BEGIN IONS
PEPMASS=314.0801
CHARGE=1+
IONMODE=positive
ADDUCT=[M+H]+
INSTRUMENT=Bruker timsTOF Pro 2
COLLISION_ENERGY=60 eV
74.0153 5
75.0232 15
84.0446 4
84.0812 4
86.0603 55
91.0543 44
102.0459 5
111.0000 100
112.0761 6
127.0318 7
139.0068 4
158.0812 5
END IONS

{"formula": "C14H16ClNO5", "groups": "carboxylic acid; amide; benzene ring; morpholine; aryl chloride", "smiles": "CC(Oc1ccc(Cl)cc1)C(=O)N1CCOC(C(=O)O)C1", "name": "4-[2-(4-chlorophenoxy)propanoyl]morpholine-2-carboxylic acid"}
